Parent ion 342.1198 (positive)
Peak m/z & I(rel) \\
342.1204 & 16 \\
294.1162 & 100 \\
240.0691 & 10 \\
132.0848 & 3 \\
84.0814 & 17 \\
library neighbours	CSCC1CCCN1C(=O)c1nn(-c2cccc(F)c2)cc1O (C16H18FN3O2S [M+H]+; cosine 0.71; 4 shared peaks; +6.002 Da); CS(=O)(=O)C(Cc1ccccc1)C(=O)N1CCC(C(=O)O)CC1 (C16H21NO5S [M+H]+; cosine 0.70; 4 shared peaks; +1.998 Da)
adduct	[M+H]+
formula	C16H23NO3S2
neutral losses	CH4S (methanethiol) to 294.1162
rdbe	6
smiles	CCS(=O)(=O)c1cccc(CC(=O)N2CCCC2CSC)c1
name	2-[3-(ethanesulfonyl)phenyl]-1-{2-[(methylsulfanyl)methyl]pyrrolidin-1-yl}ethan-1-one
instrument	Bruker timsTOF Pro 2
collision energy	20 eV
ccs	175.2
